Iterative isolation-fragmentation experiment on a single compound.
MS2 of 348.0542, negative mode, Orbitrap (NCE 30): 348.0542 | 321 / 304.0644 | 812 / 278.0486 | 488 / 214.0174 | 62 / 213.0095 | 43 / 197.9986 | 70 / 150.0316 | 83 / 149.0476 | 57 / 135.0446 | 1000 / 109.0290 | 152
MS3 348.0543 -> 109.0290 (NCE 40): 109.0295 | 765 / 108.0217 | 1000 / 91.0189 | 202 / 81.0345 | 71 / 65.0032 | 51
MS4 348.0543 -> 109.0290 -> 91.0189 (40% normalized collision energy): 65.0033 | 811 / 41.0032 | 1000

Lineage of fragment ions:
C16H14NO6S- -(C10H9NO4S)-> C6H5O2- -(H2O)-> C6H3O-
Question: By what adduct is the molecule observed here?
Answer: [M-H]-
Question: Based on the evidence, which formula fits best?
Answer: C16H15NO6S
Question: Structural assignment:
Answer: O=C(O)c1ccc(CNS(=O)(=O)c2ccc3c(c2)OCCO3)cc1
